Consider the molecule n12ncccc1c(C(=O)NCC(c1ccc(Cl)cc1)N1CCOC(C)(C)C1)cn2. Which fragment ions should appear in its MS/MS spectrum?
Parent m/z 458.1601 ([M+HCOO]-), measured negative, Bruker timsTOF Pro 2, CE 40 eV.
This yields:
| peak | Peak m/z | I(rel) | annotation |
| --- | --- | --- | --- |
| 1 | 412.154 | 750 | C21H23ClN5O2- |
| 2 | 238.100 | 451 | C13H17ClNO- |
| 3 | 174.055 | 84 |  |
| 4 | 161.046 | 138 | C7H5N4O- |
| 5 | 153.039 | 35 |  |
| 6 | 152.027 | 999 | C8H7ClN- |
| 7 | 119.039 | 48 |  |
| 8 | 118.040 | 900 | C6H4N3- |
CCS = 221.5
